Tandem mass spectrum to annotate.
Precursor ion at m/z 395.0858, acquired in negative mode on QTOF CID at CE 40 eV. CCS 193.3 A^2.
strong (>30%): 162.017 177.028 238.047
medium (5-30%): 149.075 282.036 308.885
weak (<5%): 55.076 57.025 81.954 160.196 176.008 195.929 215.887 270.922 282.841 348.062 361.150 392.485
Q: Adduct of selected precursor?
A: [M-H]-
Q: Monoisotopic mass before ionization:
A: 396.0933
Q: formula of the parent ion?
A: C18H14F3N2O5-
Q: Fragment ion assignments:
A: 162.017 C6H3F3NO-
Q: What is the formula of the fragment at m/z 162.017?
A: C6H3F3NO-
Q: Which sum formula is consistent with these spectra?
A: C18H15F3N2O5
Q: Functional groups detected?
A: carboxylic acid, amide, benzene ring, pyridine, morpholine, trifluoromethyl
Q: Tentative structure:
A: O=C(O)C1CN(C(=O)c2ccc(Oc3ccc(C(F)(F)F)cn3)cc2)CCO1
